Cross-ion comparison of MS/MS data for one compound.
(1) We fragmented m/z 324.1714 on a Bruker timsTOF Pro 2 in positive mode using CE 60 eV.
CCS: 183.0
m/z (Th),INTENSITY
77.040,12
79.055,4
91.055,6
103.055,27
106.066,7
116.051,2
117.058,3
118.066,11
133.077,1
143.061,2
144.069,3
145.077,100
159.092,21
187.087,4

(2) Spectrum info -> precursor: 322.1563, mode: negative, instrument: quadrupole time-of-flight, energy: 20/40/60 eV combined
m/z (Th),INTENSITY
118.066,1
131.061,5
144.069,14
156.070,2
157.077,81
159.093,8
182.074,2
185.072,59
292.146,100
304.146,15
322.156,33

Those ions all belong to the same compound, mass 323.1641 from 324.1714 as [M+H]+, 323.1636 from 322.1563 as [M-H]-.
Composition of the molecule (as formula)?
C19H21N3O2
Which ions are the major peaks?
from the [M-H]- precursor, 304.146 C19H18N3O-; 292.146 C18H18N3O-; 185.072 C11H9N2O-; 157.077 C10H9N2-; 144.069 C9H8N2-
Annotated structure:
Cc1cccc2[nH]c(CCC(=O)NC(CO)c3ccccc3)nc12
